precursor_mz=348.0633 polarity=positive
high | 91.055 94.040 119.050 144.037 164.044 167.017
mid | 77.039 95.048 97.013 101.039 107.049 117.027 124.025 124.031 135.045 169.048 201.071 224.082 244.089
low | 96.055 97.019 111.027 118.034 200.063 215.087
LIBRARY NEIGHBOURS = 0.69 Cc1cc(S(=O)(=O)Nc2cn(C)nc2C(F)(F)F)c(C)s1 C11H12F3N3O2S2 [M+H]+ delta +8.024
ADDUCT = [M+H]+
CANDIDATE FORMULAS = C13H12F3N3O3S (+2.5 ppm), C12H10N7O4P (+8.2 ppm), C16H9N7OS (-8.4 ppm); 110 CHNOPSFCl formulas within 10 ppm
FORMULA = C13H12F3N3O3S
PRECURSOR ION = C13H13F3N3O3S+
RDBE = 8
SMILES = Cn1cc(NS(=O)(=O)c2ccc3c(c2)CCO3)c(C(F)(F)F)n1
NAME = N-[1-methyl-3-(trifluoromethyl)-1H-pyrazol-4-yl]-2,3-dihydro-1-benzofuran-5-sulfonamide
INSTRUMENT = Bruker timsTOF Pro 2
COLLISION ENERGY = 60 eV
CCS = 176.9
